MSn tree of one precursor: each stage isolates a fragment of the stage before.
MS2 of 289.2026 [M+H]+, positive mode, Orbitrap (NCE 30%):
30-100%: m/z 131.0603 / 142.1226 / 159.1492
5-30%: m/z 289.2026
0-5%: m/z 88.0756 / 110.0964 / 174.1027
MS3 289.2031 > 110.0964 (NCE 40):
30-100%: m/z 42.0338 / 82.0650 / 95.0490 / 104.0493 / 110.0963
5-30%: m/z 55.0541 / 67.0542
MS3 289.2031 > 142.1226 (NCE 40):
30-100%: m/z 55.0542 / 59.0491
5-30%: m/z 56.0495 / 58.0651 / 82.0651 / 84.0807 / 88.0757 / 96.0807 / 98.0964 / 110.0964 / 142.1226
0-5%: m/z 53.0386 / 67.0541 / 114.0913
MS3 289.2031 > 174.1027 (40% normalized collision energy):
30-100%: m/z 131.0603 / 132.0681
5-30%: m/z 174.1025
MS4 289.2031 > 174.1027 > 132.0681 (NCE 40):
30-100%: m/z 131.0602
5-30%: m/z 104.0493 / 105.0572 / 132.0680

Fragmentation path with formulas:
C16H25N4O+ -(C9H13N3O)-> C7H12N+
C16H25N4O+ -(C8H9N3)-> C8H16NO+
C16H25N4O+ -(C6H13NO)-> C10H12N3+ -(C2H4N)-> C8H8N2+
FORMULA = C16H24N4O
SMILES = c12ccc(CNC3CCN(CCOC)CC3)cc1[nH]cn2
